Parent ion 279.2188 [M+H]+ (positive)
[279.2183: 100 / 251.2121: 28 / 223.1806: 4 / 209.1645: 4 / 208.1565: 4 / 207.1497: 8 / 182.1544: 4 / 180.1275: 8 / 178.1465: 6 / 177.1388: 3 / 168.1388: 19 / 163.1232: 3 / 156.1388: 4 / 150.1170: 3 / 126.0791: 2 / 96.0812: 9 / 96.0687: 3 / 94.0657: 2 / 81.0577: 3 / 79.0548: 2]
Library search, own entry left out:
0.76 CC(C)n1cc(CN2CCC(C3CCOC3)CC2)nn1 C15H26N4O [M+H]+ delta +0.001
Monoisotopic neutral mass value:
278.2107
Chemical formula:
C15H26N4O
Best-matching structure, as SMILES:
CC(C)n1cc(CN2CCOCC(C3CCC3)C2)nn1
Which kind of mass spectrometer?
Bruker timsTOF Pro 2
Collision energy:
20 eV
CCS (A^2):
169.4
